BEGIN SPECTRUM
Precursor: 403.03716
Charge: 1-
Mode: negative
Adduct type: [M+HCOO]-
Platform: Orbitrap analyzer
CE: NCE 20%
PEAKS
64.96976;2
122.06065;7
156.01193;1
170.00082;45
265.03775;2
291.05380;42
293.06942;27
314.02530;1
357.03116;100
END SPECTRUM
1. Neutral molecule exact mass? 358.0390
2. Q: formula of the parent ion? C15H16ClN2O7S-
3. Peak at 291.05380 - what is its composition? C14H12ClN2O3-
4. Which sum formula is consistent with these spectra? C14H15ClN2O5S
5. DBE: 8
6. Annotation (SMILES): NC(=O)C1CCS(=O)(=O)C12CN(C(=O)c1ccc(Cl)c(O)c1)C2
